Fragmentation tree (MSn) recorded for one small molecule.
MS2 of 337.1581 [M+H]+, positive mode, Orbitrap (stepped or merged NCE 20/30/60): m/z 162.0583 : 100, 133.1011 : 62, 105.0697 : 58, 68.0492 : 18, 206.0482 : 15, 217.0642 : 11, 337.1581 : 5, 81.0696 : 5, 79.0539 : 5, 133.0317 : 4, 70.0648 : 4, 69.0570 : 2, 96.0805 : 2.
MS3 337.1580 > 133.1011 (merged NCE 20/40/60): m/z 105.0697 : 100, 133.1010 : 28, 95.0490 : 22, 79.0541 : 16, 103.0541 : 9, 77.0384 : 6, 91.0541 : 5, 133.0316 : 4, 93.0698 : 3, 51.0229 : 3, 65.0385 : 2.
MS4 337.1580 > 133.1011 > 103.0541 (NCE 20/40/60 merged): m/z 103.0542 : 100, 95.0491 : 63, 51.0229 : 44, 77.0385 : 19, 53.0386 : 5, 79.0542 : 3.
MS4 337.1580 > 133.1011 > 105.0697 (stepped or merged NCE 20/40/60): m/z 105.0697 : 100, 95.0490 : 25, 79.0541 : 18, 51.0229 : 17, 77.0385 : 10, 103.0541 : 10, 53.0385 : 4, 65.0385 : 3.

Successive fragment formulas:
C17H25N2O3S+ -(C7H12N2O3S)-> C10H13+ -(C2H6)-> C8H7+
C17H25N2O3S+ -(C7H12N2O3S)-> C10H13+ -(C2H4)-> C8H9+
FORMULA: C17H24N2O3S
SMILES: CC(C)c1ccccc1CNC(=O)N1CC2CCS(=O)(=O)C2C1
